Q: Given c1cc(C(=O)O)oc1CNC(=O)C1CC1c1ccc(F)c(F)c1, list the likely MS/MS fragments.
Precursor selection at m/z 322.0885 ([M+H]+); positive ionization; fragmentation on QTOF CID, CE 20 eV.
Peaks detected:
strong (>30%): 125.0237 [C6H5O3+] 181.0465 [C10H7F2O+] 304.0784 [C16H12F2NO3+]
medium (5-30%): 210.0726 [C11H10F2NO+] 322.0882 [C16H14F2NO4+]
weak (<5%): 97.0289 [C5H5O2+] 109.0286 [C6H5O2+] 127.0350 [C7H5F2+] 153.0511 [C9H7F2+] 276.0841 [C15H12F2NO2+]
Collision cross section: 176.5
